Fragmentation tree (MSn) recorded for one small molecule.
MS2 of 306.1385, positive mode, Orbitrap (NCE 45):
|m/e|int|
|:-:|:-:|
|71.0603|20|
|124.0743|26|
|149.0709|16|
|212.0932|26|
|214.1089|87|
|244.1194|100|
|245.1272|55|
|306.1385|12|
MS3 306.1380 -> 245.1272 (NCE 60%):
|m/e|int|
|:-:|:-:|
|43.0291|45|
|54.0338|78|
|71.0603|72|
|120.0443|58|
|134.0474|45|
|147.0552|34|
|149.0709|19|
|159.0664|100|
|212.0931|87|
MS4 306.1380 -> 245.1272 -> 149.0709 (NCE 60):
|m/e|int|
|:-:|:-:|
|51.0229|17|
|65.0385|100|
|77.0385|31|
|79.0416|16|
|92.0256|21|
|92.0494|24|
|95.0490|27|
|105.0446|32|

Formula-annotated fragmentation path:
C14H20N5OS+ -(C2H5S)-> C12H15N5O+
Question: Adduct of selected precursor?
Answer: [M+H]+
Question: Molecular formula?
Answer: C14H19N5OS
Question: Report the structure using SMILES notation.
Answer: c1(OC)ccccc1Nc1nc(N)nc(C(C)SCC)n1
